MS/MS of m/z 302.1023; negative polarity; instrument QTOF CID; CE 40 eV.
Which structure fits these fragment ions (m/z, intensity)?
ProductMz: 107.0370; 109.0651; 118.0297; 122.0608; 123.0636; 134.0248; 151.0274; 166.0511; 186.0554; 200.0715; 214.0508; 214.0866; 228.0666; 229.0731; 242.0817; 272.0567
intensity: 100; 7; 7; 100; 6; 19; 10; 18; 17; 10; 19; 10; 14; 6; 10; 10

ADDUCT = [M-H]-
FORMULA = C16H17NO5
SMILES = N(C(=O)c1ccoc1CCC)c1ccc(C(=O)O)c(OC)c1
